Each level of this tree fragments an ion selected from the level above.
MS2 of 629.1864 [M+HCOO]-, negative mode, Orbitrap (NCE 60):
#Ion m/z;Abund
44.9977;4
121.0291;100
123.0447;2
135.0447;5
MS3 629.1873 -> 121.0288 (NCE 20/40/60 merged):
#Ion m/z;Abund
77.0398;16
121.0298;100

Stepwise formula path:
C31H33O14- -(C24H28O12)-> C7H5O2-
Based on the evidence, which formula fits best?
C30H32O12
Structure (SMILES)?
CC12CC3(O)OC(O1)C1(COC(=O)c4ccccc4)C3CC21OC1OC(COC(=O)c2ccccc2)C(O)C(O)C1O
Putative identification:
Benzoylpaeoniflorin
